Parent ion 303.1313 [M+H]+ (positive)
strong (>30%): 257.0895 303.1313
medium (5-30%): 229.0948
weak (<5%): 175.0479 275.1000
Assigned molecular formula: C14H17F3N2O2. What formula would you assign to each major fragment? 257.0895 C12H12F3N2O+, 229.0948 C11H12F3N2+, 175.0479 C7H6F3N2+. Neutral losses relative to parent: C2H6O (ethanol) to 257.0895. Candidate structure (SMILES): C1(C(=O)OCC)CCN(c2ccc(C(F)(F)F)cn2)CC1. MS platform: Orbitrap ID-X. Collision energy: 20% (normalized).
